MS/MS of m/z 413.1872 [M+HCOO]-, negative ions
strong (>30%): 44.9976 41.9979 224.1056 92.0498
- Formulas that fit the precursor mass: C25H24N2O (+0.4 ppm), C17H26ClFN6 (-0.4 ppm), C15H30FN2O5P (+3.7 ppm); 30 CHNOPSFCl formulas within 5 ppm
- Formula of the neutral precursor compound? C25H24N2O
- Fragment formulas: 41.9979 CNO-
- Which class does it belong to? Benzenoids > Benzene and substituted derivatives > Diphenylmethanes
- Give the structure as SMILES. O=C(CC(c1ccccc1)c1ccccc1)NCCc1c[nH]c2ccccc12
- Instrument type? Orbitrap ID-X
- CE: 60% (normalized)
